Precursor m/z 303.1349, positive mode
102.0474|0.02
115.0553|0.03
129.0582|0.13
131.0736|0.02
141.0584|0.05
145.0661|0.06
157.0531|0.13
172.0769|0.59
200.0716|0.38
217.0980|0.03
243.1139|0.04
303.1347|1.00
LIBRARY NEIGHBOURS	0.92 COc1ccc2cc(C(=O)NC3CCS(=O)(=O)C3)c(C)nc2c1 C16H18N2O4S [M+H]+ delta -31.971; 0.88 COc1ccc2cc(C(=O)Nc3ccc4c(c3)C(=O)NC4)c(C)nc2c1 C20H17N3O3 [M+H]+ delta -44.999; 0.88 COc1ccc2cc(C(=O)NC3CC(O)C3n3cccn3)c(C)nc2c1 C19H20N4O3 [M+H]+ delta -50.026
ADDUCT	[M+H]+
FORMULA	C16H18N2O4
SMILES	COc1ccc2cc(C(=O)NC(C)CC(=O)O)c(C)nc2c1
NAME	3-[(7-methoxy-2-methylquinolin-3-yl)formamido]butanoic acid
INSTRUMENT	Bruker timsTOF Pro 2
COLLISION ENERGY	20/40/60 eV combined
CCS	173.0
